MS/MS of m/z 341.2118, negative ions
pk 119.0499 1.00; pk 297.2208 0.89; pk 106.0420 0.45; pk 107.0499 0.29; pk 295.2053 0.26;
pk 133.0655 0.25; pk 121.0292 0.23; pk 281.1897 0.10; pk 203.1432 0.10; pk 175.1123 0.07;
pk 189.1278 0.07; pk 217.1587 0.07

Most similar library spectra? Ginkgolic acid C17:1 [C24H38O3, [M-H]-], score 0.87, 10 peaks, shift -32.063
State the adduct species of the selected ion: [M-H]-
Which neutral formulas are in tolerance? C22H30O3 (-1.2 ppm), C14H32ClFN4O2 (-2.1 ppm), C17H30F4O2 (+2.6 ppm), C15H30N6OS (-3.2 ppm); 12 CHNOPSFCl formulas within 5 ppm
Elemental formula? C22H30O3
What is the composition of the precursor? C22H29O3-
Identify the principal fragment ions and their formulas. 297.2208 C21H29O-, 295.2053 C21H27O-, 119.0499 C8H7O-, 107.0499 C7H7O-, 106.0420 C7H6O-
Which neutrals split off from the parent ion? CO2 (carbon dioxide) to 297.2208; CH2O2 (formic acid (or H2O + CO)) to 295.2053
What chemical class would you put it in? Benzenoids > Benzene and substituted derivatives > Benzoic acids and derivatives
Give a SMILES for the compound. C=CCC=CCC=CCCCCCCCc1cccc(O)c1C(=O)O
Title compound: 2-Hydroxy-6-pentadeca-8,11,14-trienylbenzoic acid
Typical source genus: Anacardium
Instrument: Orbitrap ID-X
Which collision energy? NCE 45
